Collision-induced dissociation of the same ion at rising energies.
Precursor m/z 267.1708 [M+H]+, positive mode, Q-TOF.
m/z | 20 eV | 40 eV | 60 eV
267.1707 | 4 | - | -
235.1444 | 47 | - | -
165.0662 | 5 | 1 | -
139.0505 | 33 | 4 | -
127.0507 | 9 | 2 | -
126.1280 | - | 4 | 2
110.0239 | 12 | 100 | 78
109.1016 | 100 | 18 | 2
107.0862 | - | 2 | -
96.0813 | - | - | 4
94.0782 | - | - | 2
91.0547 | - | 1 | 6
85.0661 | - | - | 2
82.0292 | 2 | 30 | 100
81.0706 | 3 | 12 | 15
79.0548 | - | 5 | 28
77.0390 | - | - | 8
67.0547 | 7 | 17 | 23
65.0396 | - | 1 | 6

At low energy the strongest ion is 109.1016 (C8H13+), but at high energy 82.0292 (C4H4NO+) outgrows it.
{"fragments": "235.1444 C13H19N2O2+, 139.0505 C6H7N2O2+, 110.0239 C5H4NO2+, 109.1016 C8H13+, 82.0292 C4H4NO+, 81.0706 C6H9+, 79.0548 C6H7+, 67.0547 C5H7+", "formula": "C14H22N2O3", "smiles": "N1(C(=O)c2cc(C)no2)CCCC1(CCC)COC"}
